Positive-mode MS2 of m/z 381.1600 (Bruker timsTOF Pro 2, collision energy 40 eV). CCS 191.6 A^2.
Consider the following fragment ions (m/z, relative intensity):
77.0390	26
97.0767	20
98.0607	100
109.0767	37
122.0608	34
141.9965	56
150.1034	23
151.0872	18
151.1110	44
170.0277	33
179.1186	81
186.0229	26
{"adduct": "[M+H]+", "formula": "C17H24N4O4S", "fragments": "179.1186 C10H15N2O+, 141.9965 C5H4NO2S+, 122.0608 C7H8NO+, 109.0767 C6H9N2+, 98.0607 C5H8NO+", "smiles": "CCOc1ccc(S(=O)(=O)NC2CCCOC2c2cnn(CC)c2)cn1"}
